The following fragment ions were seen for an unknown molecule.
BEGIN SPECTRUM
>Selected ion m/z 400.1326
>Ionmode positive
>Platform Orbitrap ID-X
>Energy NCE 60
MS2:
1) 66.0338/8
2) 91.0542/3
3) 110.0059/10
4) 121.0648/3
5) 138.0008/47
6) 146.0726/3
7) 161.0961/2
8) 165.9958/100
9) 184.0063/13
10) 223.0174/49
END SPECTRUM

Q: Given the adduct [M+H]+, what is the neutral mass? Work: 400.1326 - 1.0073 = 399.1253 Da.
Neutral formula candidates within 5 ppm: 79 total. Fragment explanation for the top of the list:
C20H21N3O4S +0.1 ppm, 100%
C11H23FN7O4PS -0.2 ppm, 100%
C13H21N9O2S2 -1.6 ppm, 94%
C14H22N7O3PS +2.7 ppm, 100%
Tied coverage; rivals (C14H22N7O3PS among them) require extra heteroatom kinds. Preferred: C20H21N3O4S, +0.1 ppm, RDBE 12.
Peak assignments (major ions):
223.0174 C9H7N2O3S+, loss of C11H15NO
165.9958 C7H4NO2S+, loss of C13H18N2O2
91.0542 C7H7+, loss of C13H15N3O4S; benzyl/tropylium
66.0338 C4H4N+, loss of C16H18N2O4S
Substructure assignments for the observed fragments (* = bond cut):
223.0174 *C(=O)c1cc2c(=O)n(C)c(=O)n(C)c2s1
66.0338 *C1CCCN1*
The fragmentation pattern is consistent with COc1ccc(C2CCCN2C(=O)c2cc3c(=O)n(C)c(=O)n(C)c3s2)cc1, formula C20H21N3O4S.
